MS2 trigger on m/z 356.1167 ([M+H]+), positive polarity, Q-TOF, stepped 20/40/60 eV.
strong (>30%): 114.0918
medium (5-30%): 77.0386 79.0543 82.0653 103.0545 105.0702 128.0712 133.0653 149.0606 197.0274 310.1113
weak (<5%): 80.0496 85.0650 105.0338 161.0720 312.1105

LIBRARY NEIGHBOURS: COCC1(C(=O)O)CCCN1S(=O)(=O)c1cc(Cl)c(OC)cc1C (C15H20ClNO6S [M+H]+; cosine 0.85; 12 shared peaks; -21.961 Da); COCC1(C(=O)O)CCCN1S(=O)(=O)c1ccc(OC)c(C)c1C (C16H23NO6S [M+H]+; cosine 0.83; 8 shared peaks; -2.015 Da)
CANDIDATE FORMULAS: C16H21NO6S (+1.3 ppm), C13H20ClF2N3O4 (-4.6 ppm), C16H19ClF5N (-9.0 ppm); 85 CHNOPSFCl formulas within 10 ppm
FORMULA: C16H21NO6S
FRAGMENTS: 310.1113 C15H20NO4S+; 197.0274 C9H9O3S+; 133.0653 C9H9O+; 114.0918 C6H12NO+; 82.0653 C5H8N+
NEUTRAL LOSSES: CH2O2 (formic acid (or H2O + CO)) to 310.1113
DIAGNOSTIC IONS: 77.0386 = phenyl
GROUPS: carboxylic acid; methoxy; sulfonamide; benzene ring; pyrrolidine
SMILES: C1CN(S(=O)(=O)c2ccc3c(c2)CCCO3)C(COC)(C(=O)O)C1
NAME: 1-(3,4-dihydro-2H-1-benzopyran-6-sulfonyl)-2-(methoxymethyl)pyrrolidine-2-carboxylic acid
